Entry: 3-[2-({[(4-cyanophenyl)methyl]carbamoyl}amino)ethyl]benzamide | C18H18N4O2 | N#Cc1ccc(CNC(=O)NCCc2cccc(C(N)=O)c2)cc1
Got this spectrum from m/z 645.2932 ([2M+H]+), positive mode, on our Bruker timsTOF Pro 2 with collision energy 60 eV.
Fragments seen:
116.0496/0.12 = C8H6N+, 131.0605/1.00 = C8H7N2+, 148.0765/0.16 = C9H10NO+, 174.0569/0.04 = C10H8NO2+, 191.0825/0.04 = C10H11N2O2+, 306.1247/0.45 = C18H16N3O2+
